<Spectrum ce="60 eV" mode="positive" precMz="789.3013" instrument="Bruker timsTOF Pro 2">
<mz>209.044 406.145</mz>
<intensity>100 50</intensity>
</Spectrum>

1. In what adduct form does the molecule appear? [2M+Na]+
2. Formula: C20H19F2N5O
